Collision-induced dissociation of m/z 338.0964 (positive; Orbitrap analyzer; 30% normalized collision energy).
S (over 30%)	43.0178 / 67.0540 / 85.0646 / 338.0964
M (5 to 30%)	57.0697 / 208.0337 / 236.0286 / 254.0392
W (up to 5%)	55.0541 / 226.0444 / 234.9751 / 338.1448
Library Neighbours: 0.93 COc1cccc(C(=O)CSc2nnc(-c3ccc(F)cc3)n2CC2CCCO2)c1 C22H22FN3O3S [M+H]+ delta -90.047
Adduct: [M+H]+
Candidate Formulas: C14H18ClF2NO4 (-0.4 ppm), C11H20F4NO2PS (+0.8 ppm), C15H16FN3O3S (-1.5 ppm), C16H20NO3PS (-3.0 ppm), C15H19ClF3NS (+3.7 ppm); 42 CHNOPSFCl formulas within 5 ppm
Formula: C15H16FN3O3S
Precursor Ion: C15H17FN3O3S+
Diagnostic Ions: 57.0697 = butyl cation
Rdbe: 9
Smiles: O=C(O)CSc1nnc(-c2ccc(F)cc2)n1CC1CCCO1
